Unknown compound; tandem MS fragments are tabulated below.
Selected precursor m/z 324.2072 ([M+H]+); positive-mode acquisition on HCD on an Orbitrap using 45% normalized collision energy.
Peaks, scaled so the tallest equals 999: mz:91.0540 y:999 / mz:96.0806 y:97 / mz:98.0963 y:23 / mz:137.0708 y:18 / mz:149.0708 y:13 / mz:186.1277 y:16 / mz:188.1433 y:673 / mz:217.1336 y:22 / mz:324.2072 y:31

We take [M+H]+, so the intact neutral weighs 324.2072 - 1.0073 = 323.1999 Da.
Mass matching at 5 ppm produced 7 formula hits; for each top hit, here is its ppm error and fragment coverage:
C20H25N3O +0.5 ppm, 100%
C17H26FN3O2 -3.0 ppm, 100%
C18H30NO2P -4.6 ppm, 97%
Result: C20H25N3O (+0.5 ppm, RDBE 10). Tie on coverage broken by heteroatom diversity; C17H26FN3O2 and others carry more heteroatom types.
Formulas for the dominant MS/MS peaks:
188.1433 C13H18N+, loss of C7H8N2O
96.0806 C6H10N+, loss of C14H16N2O
91.0540 C7H7+, loss of C13H19N3O; benzyl/tropylium
Substructures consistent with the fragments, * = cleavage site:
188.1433 *CC1CCN(Cc2ccccc2)CC1
91.0540 *Cc1ccccc1
Formula C20H25N3O - structure O=c1ccc(C2CC2)nn1CC1CCN(Cc2ccccc2)CC1.
